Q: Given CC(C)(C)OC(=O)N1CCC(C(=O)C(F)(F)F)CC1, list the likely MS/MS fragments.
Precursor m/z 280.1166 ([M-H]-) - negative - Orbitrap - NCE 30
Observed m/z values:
# low abundance (≤ 5 %)
138.035, 140.051
# less abundant (5–30 %)
41.998, 139.043, 180.063, 186.036, 240.103
# abundant (> 30 %)
68.995, 159.049, 160.057, 260.109, 280.116
